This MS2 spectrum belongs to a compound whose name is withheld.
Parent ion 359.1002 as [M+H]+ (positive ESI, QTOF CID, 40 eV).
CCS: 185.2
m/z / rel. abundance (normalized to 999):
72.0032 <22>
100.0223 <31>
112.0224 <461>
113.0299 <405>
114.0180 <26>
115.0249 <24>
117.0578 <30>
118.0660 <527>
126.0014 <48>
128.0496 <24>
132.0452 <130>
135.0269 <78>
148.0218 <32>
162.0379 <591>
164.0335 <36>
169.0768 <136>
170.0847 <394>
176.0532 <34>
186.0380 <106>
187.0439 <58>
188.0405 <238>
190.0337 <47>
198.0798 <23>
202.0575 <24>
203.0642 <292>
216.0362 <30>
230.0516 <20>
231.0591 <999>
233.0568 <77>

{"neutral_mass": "358.0922", "formula": "C17H18N4OS2", "rdbe": "11", "groups": "amide; aniline nitrogen; benzene ring; thiazole", "smiles": "Cc1csc(CNc2cccc(C(=O)NC(C)c3nccs3)c2)n1"}
